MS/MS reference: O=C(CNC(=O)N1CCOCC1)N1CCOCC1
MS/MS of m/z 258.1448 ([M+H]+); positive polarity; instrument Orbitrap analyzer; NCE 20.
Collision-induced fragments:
mz=88.0753 int=0.18 "C4H10NO+"; mz=114.0547 int=0.09 "C5H8NO2+"; mz=143.0812 int=0.14 "C6H11N2O2+"; mz=171.0761 int=1.00 "C7H11N2O3+"
